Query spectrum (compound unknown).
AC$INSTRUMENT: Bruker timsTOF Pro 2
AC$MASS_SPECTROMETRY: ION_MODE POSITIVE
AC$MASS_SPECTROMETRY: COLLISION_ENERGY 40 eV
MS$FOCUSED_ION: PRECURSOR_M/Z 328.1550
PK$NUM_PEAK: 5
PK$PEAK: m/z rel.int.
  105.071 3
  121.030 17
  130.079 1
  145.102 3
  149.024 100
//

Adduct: [M+H]+
Formula: C19H21NO4
Name: N-{3-hydroxy-2-[(4-methylphenyl)methyl]propyl}-1,3-dioxaindane-5-carboxamide
Smiles: Cc1ccc(CC(CO)CNC(=O)c2ccc3c(c2)OCO3)cc1
